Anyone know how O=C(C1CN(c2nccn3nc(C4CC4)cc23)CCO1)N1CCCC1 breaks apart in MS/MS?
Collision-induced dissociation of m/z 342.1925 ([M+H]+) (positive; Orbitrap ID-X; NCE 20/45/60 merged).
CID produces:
119.0488 27
134.0711 66
187.0977 44 C10H11N4+
199.0979 55 C11H11N4+
201.1136 328 C11H13N4+
215.0928 66 C11H11N4O+
215.1291 37 C12H15N4+
243.1242 910 C13H15N4O+
271.1194 146 C14H15N4O2+
342.1925 999 C18H24N5O2+
